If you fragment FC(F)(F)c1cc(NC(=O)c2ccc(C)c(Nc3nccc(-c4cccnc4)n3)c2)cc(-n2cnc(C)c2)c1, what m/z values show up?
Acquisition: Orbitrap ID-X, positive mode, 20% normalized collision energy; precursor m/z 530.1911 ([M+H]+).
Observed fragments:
| m/z | rel. int. | ion |
|---|---|---|
| 141.138 | 19 |  |
| 289.108 | 19 | C17H13N4O+ |
| 307.119 | 34 |  |
| 530.191 | 100 | C28H23F3N7O+ |
